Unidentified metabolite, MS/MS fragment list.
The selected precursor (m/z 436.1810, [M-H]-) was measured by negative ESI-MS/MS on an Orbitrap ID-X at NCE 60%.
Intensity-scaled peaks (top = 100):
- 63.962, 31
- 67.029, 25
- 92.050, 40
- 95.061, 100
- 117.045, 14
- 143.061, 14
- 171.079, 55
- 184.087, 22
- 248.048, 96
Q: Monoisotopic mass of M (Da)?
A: 437.1885
Q: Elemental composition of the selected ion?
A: C23H26N5O2S-
Q: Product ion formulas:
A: 117.045 C7H5N2-
Q: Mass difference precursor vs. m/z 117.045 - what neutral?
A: C16H21N3O2S
Q: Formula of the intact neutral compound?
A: C23H27N5O2S
Q: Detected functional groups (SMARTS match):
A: aniline nitrogen, sulfonamide, benzene ring, imidazole, pyrazole
Q: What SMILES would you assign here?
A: c1(NS(=O)(=O)c2cnn(CC)c2)cccc(CCc2nc3ccccc3n2CCC)c1
Q: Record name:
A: 1-ETHYL-N-{3-[2-(1-PROPYL-1H-1,3-BENZODIAZOL-2-YL)ETHYL]PHENYL}-1H-PYRAZOLE-4-SULFONAMIDE
